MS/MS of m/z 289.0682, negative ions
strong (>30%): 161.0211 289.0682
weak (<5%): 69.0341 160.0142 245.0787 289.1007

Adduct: [M-H]-
Neutral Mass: 290.0766
Formula: C13H13F3O4
Fragments: 245.0787 C12H12F3O2-
Neutral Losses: CO2 (carbon dioxide) to 245.0787
Smiles: O=C(O)c1ccc(OC2CCOCC2)c(C(F)(F)F)c1
Instrument: Orbitrap ID-X
Collision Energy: 20% (normalized)
